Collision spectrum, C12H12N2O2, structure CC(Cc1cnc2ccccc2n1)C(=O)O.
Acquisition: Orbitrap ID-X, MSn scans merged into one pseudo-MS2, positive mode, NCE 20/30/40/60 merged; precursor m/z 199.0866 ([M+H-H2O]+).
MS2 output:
75.0228 66
102.0337 66
120.0442 110
129.0445 137 C8H5N2+
143.0602 226 C9H7N2+
171.0916 999 C11H11N2+
199.0868 230 C12H11N2O+
